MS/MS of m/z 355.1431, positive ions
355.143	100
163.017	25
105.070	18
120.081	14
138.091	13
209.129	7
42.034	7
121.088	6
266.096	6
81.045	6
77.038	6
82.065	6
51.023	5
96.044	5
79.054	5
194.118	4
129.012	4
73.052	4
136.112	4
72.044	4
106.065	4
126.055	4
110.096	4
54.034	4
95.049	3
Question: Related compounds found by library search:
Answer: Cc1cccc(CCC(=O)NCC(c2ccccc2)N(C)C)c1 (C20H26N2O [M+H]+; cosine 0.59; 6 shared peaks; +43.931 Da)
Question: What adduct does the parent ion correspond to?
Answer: [M+H]+
Question: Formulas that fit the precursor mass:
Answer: C18H18F4N2O (+0.8 ppm), C15H22N4O4S (-1.0 ppm), C16H15FN8O (+1.5 ppm), C17H29Cl2FS (+2.0 ppm), C17H23ClF4O (-4.3 ppm); 37 CHNOPSFCl formulas within 5 ppm
Question: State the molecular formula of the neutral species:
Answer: C15H22N4O4S
Question: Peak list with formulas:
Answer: 266.096 C12H16N3O2S+; 209.129 C11H17N2O2+; 138.091 C8H12NO+; 121.088 C8H11N+; 120.081 C8H10N+; 105.070 C8H9+; 81.045 C4H5N2+; 42.034 C2H4N+
Question: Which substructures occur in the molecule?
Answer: lactam, sulfonamide, piperidine, morpholine, pyrrolidine, imidazole
Question: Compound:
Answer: 4'-methyl-8-[(1-methyl-1H-imidazol-4-yl)sulfonyl]-8-azaspiro[bicyclo[3.2.1]octane-3,2'-morpholin]-5'-one
Question: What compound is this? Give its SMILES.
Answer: CN1CC2(CC3CCC(C2)N3S(=O)(=O)c2cn(C)cn2)OCC1=O
Question: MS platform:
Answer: Orbitrap ID-X, MSn scans merged into one pseudo-MS2
Question: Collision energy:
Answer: stepped or merged NCE 20/40/45/60
